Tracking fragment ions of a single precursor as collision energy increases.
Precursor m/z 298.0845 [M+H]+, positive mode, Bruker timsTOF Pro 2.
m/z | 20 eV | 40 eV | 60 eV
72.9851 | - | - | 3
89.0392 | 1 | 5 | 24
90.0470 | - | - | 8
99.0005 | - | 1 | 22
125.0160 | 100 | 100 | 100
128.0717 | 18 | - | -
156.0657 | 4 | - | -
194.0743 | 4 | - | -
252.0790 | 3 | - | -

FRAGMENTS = 128.0717 C6H10NO2+, 125.0160 C7H6Cl+, 89.0392 C7H5+
FORMULA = C14H16ClNO4
SMILES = O=C(COCc1ccccc1Cl)NC1(C(=O)O)CCC1
